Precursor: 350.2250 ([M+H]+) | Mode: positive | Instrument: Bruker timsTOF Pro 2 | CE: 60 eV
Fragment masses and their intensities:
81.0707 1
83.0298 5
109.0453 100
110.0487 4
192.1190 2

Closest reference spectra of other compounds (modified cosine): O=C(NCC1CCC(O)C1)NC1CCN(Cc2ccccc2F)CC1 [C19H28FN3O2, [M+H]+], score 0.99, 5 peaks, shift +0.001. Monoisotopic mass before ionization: 349.2166. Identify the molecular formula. C19H28FN3O2. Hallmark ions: 109.0453 = fluorobenzyl. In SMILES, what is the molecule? C1CC(NC(=O)NC2CCN(Cc3ccccc3F)CC2)CCC1O. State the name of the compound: 1-{1-[(2-fluorophenyl)methyl]piperidin-4-yl}-3-(4-hydroxycyclohexyl)urea.
